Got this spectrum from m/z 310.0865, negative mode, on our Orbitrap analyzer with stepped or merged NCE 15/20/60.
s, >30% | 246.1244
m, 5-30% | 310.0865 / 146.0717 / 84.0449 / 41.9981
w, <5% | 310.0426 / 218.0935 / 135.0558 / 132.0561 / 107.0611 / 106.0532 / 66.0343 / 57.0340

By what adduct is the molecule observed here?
[M-H]-
Formula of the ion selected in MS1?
C13H16N3O4S-
Mass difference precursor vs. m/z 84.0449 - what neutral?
C9H10N2O3S
Characteristic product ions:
41.9981 = cyanate
Top-ranked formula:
C13H17N3O4S
Candidate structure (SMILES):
CNS(=O)(=O)c1ccc(C(=O)N2CCOCC23CC3)cn1
